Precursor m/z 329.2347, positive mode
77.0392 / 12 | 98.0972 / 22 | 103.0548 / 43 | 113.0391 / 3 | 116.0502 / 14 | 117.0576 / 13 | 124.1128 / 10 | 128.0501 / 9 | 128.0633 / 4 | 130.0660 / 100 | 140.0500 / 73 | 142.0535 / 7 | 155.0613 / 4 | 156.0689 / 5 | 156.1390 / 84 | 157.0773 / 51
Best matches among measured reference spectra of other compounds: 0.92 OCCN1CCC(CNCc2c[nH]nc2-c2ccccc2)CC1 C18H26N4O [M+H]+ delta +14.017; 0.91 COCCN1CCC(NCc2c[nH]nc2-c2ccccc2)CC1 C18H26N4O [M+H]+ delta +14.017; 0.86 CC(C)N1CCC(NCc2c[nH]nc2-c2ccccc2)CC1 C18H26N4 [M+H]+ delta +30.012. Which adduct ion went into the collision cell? [M+H]+. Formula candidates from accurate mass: C9H29FN10S (-2.2 ppm), C18H33ClN2O (-2.2 ppm), C19H28N4O (+3.4 ppm), C9H26F2N10O (+4.6 ppm), C16H32N4OS (-6.9 ppm); 13 CHNOPSFCl formulas within 10 ppm. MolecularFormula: C19H28N4O. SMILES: COCCN1CCC(CNCc2c[nH]nc2-c2ccccc2)CC1. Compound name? {[1-(2-methoxyethyl)piperidin-4-yl]methyl}[(3-phenyl-1H-pyrazol-4-yl)methyl]amine. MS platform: Bruker timsTOF Pro 2. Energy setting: 60 eV. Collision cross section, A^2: 174.7.
